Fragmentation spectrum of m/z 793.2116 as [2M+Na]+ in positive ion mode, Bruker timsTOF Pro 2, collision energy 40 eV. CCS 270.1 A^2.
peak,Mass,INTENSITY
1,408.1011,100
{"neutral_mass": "385.1114", "formula": "C24H16FNO3", "fragments": "408.1011 C24H16FNNaO3+"}
